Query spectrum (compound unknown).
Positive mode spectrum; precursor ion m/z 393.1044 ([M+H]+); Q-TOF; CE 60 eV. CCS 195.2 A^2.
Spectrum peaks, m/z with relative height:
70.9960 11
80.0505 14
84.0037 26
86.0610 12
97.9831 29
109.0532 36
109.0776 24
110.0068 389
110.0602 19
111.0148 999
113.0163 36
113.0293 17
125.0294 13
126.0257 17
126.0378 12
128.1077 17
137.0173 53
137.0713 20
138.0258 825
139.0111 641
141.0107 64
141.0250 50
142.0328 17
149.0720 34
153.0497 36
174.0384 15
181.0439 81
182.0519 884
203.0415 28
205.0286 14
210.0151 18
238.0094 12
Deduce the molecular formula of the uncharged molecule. C19H21ClN2O3S. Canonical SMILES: O=C(Cc1csc(COc2ccc(Cl)cc2)n1)N1CCOCC1C1CC1.
